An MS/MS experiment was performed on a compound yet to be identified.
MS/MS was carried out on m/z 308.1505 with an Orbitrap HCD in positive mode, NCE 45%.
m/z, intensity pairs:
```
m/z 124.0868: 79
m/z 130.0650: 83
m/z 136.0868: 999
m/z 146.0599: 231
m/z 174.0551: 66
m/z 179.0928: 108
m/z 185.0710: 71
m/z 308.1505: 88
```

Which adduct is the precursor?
[M+H]+
What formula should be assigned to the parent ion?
C17H18N5O+
Determine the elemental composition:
C17H17N5O
From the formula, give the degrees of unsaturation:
12
Functional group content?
amide; benzene ring; pyridine
Please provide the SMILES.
O=C(NCc1nnc2n1CCCC2)c1ccc2ccccc2n1
